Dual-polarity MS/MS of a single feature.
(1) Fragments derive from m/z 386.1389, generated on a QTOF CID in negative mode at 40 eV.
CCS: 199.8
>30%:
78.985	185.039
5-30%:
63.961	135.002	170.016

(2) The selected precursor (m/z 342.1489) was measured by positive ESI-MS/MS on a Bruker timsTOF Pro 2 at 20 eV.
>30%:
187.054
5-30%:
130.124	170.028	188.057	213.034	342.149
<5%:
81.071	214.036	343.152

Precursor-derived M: 341.1407 from 386.1389 as [M+HCOO]-, 341.1416 from 342.1489 as [M+H]+.
Which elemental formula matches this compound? C15H23N3O4S. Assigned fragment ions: from the [M+HCOO]- precursor, 185.039 C7H9N2O2S-; 78.985 CH3O2S-; 63.961 O2S-. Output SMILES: COCC1(CNC(=O)NCc2ncccc2S(C)(=O)=O)CCC1. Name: 1-[(3-methanesulfonylpyridin-2-yl)methyl]-3-{[1-(methoxymethyl)cyclobutyl]methyl}urea.
